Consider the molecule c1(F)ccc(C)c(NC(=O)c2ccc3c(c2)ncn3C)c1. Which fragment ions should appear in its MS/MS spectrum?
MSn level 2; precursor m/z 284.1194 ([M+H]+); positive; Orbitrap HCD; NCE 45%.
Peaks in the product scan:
strong (>30%): 131.0601 132.0679 133.0757 159.0549 284.1193
medium (5-30%): 57.0697 81.0333 92.0493 124.0554 147.0220
